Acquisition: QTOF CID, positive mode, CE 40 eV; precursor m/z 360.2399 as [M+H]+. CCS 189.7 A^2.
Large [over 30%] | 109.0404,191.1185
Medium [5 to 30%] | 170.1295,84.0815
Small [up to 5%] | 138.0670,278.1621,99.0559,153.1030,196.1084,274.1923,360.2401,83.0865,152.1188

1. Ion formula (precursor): C19H30N5O2+
2. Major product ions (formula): 191.1185 C11H15N2O+; 170.1295 C8H16N3O+; 109.0404 C5H5N2O+
3. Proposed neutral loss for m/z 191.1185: C8H15N3O
4. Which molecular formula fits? C19H29N5O2
5. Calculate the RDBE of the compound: 8
6. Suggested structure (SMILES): Cc1cc(C(=O)N2CCCC(N3CCNC3=O)C2)nn1C1CCCCC1
